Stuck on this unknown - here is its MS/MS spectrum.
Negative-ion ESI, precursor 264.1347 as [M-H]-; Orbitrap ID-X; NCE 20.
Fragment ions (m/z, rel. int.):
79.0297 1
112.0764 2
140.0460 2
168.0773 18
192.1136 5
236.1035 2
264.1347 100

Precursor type [M-H]-; M(neutral) = 264.1347 + 1.0073 = 265.1420 Da.
The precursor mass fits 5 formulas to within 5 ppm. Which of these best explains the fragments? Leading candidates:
C8H20ClN7O +0.7 ppm, 6%
C7H20N7O2P +1.4 ppm, 92%
C11H21F2N3S -1.7 ppm, 12%
C13H19N3O3 -2.5 ppm, 100%
C13H22ClF2N +4.1 ppm, 0%
Selected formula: C13H19N3O3 (error -2.5 ppm, RDBE 6).
Fragment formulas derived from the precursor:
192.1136 C10H14N3O-, loss of C3H4O2
168.0773 C7H10N3O2-, loss of C6H8O
The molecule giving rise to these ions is C1CC1C(C)C(=O)Nc1n[nH]c(C(=O)OCC)c1C (C13H19N3O3).
